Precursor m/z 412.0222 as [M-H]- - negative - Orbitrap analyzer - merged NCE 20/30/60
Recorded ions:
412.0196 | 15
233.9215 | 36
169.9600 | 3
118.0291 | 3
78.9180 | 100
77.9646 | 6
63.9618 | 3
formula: C17H20BrNO4S
smiles: Cc1ccc(C(CNS(=O)(=O)c2ccccc2Br)OCCO)cc1
